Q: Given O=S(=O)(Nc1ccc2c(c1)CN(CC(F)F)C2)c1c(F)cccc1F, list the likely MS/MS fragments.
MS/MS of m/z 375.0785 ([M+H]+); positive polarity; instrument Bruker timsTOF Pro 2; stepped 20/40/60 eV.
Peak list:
[91.0553 140]
[92.0628 142]
[176.9817 106] "C6H3F2O2S+"
[198.0973 244]
[205.0829 183]
[232.0938 164]
[296.0560 550] "C14H12F2NO2S+"
[375.0791 999] "C16H15F4N2O2S+"
